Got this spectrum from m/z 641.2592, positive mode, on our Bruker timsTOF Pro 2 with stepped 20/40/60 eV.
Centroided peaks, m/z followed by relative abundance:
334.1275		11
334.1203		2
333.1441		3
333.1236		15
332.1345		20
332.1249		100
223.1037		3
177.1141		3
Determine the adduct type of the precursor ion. [2M+Na]+. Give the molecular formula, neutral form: C14H20ClN5O. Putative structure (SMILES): Nc1ncnc(N2CCCC(N3CCCCC3=O)C2)c1Cl.
